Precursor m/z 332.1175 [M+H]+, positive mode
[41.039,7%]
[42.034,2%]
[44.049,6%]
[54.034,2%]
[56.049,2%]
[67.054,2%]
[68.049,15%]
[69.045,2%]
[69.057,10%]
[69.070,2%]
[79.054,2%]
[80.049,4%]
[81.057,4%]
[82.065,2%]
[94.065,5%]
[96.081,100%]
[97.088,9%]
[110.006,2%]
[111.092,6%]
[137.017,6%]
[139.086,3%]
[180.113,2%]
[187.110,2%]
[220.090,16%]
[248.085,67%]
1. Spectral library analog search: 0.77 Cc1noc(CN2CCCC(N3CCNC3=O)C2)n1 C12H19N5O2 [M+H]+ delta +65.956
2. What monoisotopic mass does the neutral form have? 331.1103
3. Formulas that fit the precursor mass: C15H17N5O2S (-0.2 ppm), C11H20ClF2N3O4 (-2.5 ppm), C10H20F3N5S2 (-3.0 ppm), C12H15F2N5O4 (+3.1 ppm), C8H20ClFN7O2P (+4.1 ppm); 29 CHNOPSFCl formulas within 5 ppm
4. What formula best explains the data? C15H17N5O2S
5. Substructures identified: tertiary amine, piperidine, thiophene
6. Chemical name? 2-(3-METHYL-1,2,4-OXADIAZOL-5-YL)-1-{[3-(THIOPHEN-2-YL)-1,2,4-OXADIAZOL-5-YL]METHYL}PIPERIDINE
7. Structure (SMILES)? Cc1noc(C2CCCCN2Cc2nc(-c3cccs3)no2)n1
8. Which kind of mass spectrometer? Orbitrap ID-X, MSn scans merged into one pseudo-MS2
9. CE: stepped or merged NCE 15/20/40/60
